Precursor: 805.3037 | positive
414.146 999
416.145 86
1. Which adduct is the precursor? [2M+Na]+
2. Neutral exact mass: 391.1566
3. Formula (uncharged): C19H25N3O4S
4. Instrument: Bruker timsTOF Pro 2
5. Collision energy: 60 eV
6. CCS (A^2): 268.6
